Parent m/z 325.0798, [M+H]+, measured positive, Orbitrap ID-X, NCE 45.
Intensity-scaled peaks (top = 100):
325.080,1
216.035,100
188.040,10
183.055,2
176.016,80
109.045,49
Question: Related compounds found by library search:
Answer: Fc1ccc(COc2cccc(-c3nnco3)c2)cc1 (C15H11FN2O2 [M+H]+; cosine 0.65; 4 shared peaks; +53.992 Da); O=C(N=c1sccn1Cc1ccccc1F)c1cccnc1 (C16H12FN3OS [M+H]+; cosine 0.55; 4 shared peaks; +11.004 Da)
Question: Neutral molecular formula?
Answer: C18H13FN2OS
Question: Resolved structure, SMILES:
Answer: c1(OCc2ccc(F)cc2)cccc2c(SCC#N)nccc12
